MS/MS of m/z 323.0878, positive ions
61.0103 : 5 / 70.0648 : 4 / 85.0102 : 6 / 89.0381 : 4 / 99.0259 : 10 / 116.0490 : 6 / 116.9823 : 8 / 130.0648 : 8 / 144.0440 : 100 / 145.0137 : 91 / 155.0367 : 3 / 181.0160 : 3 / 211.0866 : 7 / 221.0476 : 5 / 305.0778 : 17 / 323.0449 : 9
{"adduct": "[M+H]+", "candidate_formulas": "C15H18N2O2S2 (-1.4 ppm), C17H13F3O3 (-3.6 ppm), C7H17ClF2N6O2S (+4.6 ppm); 44 CHNOPSFCl formulas within 5 ppm", "formula": "C15H18N2O2S2", "rdbe": "8", "smiles": "O=C(NCC1(O)CSCCSC1)c1cc2ccccc2[nH]1", "name": "N-[(6-hydroxy-1,4-dithiepan-6-yl)methyl]-1H-indole-2-carboxamide", "instrument": "Orbitrap ID-X", "collision_energy": "stepped or merged NCE 20/30/60"}
